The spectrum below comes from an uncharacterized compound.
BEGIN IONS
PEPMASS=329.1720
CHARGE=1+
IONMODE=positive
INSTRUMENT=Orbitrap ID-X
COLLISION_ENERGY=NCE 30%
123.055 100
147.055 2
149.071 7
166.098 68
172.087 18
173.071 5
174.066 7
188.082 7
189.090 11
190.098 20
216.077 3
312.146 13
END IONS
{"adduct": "[M+H]+", "formula": "C16H20N6O2", "smiles": "Cc1cc(C(=O)N2CCN(c3ncccc3C(N)=O)CC2)n(C)n1"}
